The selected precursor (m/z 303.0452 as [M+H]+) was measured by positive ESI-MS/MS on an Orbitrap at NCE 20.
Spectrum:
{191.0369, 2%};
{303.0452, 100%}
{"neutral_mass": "302.0378", "candidate_formulas": "C16H12Cl2N2 (+0.6 ppm), C6H10Cl2F2N8 (+1.9 ppm), C7H10F3N4O4P (-4.1 ppm); 36 CHNOPSFCl formulas within 5 ppm", "formula": "C16H12Cl2N2", "precursor_ion": "C16H13Cl2N2+", "smiles": "Nc1nc2cc(Cl)ccc2cc1Cc1ccc(Cl)cc1"}
